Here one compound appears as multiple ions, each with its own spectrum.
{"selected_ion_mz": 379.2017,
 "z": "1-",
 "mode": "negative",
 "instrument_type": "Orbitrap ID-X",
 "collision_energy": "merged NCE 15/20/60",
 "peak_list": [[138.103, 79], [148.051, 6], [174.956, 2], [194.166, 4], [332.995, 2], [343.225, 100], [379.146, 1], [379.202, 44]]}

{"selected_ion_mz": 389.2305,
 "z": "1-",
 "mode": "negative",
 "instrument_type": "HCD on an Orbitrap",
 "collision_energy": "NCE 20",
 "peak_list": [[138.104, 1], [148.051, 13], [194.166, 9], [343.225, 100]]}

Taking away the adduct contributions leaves 344.2323 from 379.2017 as [M+Cl]-, 344.2323 from 389.2305 as [M+HCOO]-.
Question: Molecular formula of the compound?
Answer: C18H28N6O
Question: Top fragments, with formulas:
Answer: from the [M+HCOO]- precursor, 343.225 C18H27N6O-; 194.166 C11H20N3-; 148.051 C7H6N3O-
Question: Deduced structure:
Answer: Cc1nccc(CNC(=O)Nc2cc(C(C)(C)C)nn2C(C)(C)C)n1
